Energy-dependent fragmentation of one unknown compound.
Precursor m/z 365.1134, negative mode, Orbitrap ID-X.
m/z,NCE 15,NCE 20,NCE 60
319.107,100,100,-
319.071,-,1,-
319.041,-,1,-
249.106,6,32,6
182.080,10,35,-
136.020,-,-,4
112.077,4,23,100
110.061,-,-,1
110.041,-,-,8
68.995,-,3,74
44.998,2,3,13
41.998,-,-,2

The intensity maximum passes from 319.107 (C14H15F4N2O2-) at low energy to 112.077 (C6H10NO-) at high energy.
Adduct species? [M+HCOO]-. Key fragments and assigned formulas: 319.107 C14H15F4N2O2-; 182.080 C7H11F3NO-; 112.077 C6H10NO-; 68.995 CF3-. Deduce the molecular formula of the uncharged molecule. C14H16F4N2O2. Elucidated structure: O=C(Nc1cccc(F)c1)N1CCC(C(O)C(F)(F)F)CC1.
